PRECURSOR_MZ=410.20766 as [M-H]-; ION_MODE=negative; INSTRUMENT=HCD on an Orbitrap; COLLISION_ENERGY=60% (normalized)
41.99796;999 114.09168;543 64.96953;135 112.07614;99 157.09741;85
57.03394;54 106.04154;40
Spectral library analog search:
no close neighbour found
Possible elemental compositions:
C18H30ClN7O2 (0.0 ppm), C18H38ClN3OS2 (+1.1 ppm), C15H30F5N3O4 (-1.7 ppm), C23H29N3O4 (-2.1 ppm), C13H30ClF4N7O (+3.1 ppm); 40 CHNOPSFCl formulas within 5 ppm
Formula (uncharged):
C23H29N3O4
Formula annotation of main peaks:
114.09168 C6H12NO-; 112.07614 C6H10NO-; 41.99796 CNO-
Which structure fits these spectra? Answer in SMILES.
COc1ccc(CCNC(=O)NC2CCCC(OC(=O)Nc3ccccc3)C2)cc1
